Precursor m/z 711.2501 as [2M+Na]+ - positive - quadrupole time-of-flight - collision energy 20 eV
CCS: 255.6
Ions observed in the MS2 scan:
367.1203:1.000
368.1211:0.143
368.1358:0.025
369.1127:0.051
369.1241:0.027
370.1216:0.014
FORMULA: C17H20N4O2S
RDBE: 10
